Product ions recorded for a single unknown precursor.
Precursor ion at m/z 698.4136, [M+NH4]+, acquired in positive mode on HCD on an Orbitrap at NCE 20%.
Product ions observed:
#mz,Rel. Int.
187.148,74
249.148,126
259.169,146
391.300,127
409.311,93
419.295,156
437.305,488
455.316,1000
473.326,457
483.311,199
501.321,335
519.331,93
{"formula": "C36H56O12", "class": "Lipids and lipid-like molecules > Prenol lipids > Terpene glycosides", "name": "Suavissimoside R1", "smiles": "OC1C(O)CC2(C)C(CCC3(C)C2CC=C2C4C(C(=O)OC5OC(CO)C(O)C(O)C5O)(CCC(C)C4(C)O)CCC23C)C1(C)C(=O)O"}
